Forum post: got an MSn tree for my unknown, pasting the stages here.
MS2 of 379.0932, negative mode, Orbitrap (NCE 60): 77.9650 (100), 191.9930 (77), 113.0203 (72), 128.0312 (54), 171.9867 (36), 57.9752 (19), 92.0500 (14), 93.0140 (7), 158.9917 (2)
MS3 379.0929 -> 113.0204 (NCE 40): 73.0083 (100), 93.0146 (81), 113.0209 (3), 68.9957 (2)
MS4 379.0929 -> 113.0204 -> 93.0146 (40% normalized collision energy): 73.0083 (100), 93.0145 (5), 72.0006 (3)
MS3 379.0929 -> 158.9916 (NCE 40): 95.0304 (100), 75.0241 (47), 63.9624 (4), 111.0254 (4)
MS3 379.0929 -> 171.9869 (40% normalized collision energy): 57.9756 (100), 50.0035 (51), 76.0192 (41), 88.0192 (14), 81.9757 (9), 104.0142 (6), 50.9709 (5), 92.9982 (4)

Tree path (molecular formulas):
C18H17F2N2O3S- -(C12H14N2O3S)-> C6H3F2- -(FH)-> C6H2F-
C18H17F2N2O3S- -(C12H14FNO)-> C6H3FNO2S-
ADDUCT	[M-H]-
FORMULA	C18H18F2N2O3S
SMILES	O=C(Nc1ccccc1)C1CCN(S(=O)(=O)c2cccc(F)c2F)CC1
